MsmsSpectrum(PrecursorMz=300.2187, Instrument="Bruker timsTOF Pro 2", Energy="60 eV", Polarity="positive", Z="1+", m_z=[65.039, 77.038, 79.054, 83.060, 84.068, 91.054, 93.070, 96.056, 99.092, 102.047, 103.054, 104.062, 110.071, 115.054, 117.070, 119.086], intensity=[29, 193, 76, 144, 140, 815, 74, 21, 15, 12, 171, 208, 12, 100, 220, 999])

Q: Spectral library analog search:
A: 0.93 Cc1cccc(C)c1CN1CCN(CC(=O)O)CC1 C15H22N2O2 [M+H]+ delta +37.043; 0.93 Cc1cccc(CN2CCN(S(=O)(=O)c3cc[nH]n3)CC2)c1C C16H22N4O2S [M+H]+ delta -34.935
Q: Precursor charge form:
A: [M+H]+
Q: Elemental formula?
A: C17H25N5
Q: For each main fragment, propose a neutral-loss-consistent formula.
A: 119.086 C9H11+, 117.070 C9H9+, 104.062 C8H8+, 103.054 C8H7+, 91.054 C7H7+, 84.068 C4H8N2+, 83.060 C4H7N2+, 77.038 C6H5+
Q: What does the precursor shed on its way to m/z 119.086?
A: C8H15N5
Q: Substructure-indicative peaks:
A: 91.054 = benzyl/tropylium; 77.038 = phenyl
Q: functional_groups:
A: tertiary amine; benzene ring; piperazine
Q: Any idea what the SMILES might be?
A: Cc1nc(CN2CCN(Cc3c(C)cccc3C)CC2)n[nH]1
